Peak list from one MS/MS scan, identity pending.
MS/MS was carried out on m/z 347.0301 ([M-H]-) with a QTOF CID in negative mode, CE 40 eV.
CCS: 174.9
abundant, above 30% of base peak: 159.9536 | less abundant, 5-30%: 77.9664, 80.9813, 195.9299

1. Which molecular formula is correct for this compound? C13H17ClN2O3S2
2. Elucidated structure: NS(=O)(=O)c1sc(Cl)cc1C(=O)NCCC1=CCCCC1
